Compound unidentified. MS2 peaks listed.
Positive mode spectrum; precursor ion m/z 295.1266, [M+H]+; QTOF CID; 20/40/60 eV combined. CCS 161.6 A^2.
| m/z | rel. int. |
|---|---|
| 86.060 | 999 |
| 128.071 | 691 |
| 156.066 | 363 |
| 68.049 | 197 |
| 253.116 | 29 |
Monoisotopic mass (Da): 294.1191. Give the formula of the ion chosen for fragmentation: C12H18F3N2O3+. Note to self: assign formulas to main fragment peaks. 156.066 C7H10NO3+; 128.071 C6H10NO2+; 86.060 C4H8NO+. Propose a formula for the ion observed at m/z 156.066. C7H10NO3+. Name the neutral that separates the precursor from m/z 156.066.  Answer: C5H8F3N. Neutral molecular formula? C12H17F3N2O3. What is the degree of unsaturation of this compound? 4. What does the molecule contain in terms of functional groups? amide; alcohol; pyrrolidine; trifluoromethyl. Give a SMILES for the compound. CC(=O)N1CC(O)CC1C(=O)NC(C1CC1)C(F)(F)F. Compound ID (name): (2R,4S)-1-acetyl-N-(1-cyclopropyl-2,2,2-trifluoroethyl)-4-hydroxypyrrolidine-2-carboxamide.
